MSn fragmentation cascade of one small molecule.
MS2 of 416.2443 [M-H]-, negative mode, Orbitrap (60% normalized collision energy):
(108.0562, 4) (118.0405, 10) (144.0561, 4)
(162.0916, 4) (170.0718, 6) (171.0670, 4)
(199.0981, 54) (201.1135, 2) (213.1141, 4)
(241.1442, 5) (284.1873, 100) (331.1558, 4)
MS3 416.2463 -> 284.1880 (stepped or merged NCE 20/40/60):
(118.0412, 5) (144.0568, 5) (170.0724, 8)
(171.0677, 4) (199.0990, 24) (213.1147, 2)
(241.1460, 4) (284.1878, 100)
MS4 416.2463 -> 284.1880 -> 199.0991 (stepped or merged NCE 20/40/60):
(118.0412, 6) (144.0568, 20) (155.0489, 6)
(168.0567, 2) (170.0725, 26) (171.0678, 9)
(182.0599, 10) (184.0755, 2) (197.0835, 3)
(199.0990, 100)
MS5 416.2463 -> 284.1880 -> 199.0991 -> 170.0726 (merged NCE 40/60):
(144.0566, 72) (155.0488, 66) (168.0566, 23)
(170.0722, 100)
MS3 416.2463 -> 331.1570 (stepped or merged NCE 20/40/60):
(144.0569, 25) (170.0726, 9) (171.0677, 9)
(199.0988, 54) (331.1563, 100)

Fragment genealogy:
C25H30N5O- -(C9H8O)-> C16H22N5- -(C5H11N)-> C11H11N4- -(CH3N)-> C10H8N3-
C25H30N5O- -(C5H11N)-> C20H19N4O-
FORMULA	C25H31N5O
SMILES	O=C(CCc1ccccc1)N1CCCC2(C1)Nc1cccnc1N=C2NC1CCCC1
